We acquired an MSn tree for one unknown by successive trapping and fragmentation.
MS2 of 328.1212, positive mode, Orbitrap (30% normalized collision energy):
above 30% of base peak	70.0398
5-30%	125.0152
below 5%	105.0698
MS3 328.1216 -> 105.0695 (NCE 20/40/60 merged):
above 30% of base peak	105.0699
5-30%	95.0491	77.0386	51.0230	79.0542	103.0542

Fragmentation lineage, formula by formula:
C18H19ClN3O+ -(C10H10ClN3O)-> C8H9+
What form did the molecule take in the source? [M+H]+
Assigned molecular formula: C18H18ClN3O
Best-matching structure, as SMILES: c1(C(C)(O)C(Cc2ccc(Cl)cc2)n2cncn2)ccccc1
Identity: Brassinazole
